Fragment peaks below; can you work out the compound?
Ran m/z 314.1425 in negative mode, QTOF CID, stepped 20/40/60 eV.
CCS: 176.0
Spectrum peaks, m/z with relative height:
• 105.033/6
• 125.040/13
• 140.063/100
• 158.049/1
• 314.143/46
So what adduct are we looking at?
[M-H]-
exact_mass_neutral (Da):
315.1495
Report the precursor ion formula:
C16H17FN5O-
Fragment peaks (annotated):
140.063 C6H7FN3-
Assign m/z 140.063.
C6H7FN3-
Neutral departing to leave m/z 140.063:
C10H10N2O
Suggest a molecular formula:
C16H18FN5O
Double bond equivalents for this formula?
10
Contained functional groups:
lactam, pyridine, pyrimidine, aryl fluoride
Structure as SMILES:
CCc1ncnc(NC2CC(=O)N(C)C2c2cccnc2)c1F
